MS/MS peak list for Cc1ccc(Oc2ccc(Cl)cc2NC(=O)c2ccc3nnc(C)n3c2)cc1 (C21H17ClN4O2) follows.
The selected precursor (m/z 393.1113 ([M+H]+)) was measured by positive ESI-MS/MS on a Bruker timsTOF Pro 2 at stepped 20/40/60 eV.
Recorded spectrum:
```
    121.0400=6
    132.0560=12 [C7H6N3+]
    133.0639=49
    160.0510=5 [C8H6N3O+]
    217.0286=14
    285.0535=5 [C14H10ClN4O+]
    393.1121=100 [C21H18ClN4O2+]
```
